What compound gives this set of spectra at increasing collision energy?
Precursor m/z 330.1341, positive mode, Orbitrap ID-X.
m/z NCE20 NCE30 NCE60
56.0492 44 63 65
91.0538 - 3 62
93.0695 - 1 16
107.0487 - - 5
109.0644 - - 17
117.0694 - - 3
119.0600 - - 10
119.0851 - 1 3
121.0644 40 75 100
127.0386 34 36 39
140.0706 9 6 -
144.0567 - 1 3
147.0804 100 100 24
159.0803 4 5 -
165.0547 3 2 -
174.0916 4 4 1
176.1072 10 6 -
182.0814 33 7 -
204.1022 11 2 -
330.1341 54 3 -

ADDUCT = [M+H]+
FRAGMENTS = 204.1022 C12H14NO2+, 182.0814 C9H12NO3+, 127.0386 C6H7O3+, 121.0644 C8H9O+, 109.0644 C7H9O+, 93.0695 C7H9+, 91.0538 C7H7+, 56.0492 C3H6N+
FORMULA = C18H19NO5
SMILES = c1ccc(OC)c(CC(=O)N2CC(Oc3cc(C)oc(=O)c3)C2)c1
